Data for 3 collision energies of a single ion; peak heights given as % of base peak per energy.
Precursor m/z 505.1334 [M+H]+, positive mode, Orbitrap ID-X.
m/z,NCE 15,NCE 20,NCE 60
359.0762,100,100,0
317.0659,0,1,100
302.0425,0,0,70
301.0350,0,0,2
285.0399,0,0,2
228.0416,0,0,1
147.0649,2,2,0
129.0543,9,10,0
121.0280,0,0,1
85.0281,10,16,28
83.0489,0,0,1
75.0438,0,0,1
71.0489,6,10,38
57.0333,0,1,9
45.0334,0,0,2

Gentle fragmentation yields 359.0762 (C18H15O8+) as the main ion, while stronger fragmentation makes 317.0659 (C16H13O7+) the main ion.
Assigned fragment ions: 359.0762 C18H15O8+; 317.0659 C16H13O7+; 302.0425 C15H10O7+; 85.0281 C4H5O2+; 71.0489 C4H7O+
MolecularFormula: C24H24O12
Give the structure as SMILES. COc1cc(O)c2c(=O)c(OC3OC(C)C(O)C(O)C3O)c(-c3ccc(O)cc3)oc2c1OC(C)=O
